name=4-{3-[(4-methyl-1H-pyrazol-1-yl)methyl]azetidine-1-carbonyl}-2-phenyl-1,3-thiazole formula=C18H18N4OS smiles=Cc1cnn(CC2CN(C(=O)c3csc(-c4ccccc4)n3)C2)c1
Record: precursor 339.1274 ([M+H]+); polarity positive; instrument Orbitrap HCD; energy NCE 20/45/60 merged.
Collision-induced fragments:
41.0386|2 43.0542|2 83.0602|2 95.0602|12 123.0915|3 135.0915|8 153.1020|15 160.0214|5 178.0974|19 187.0323|3 206.0269|32 217.0428|2 239.0636|3 257.0741|18 339.1269|100
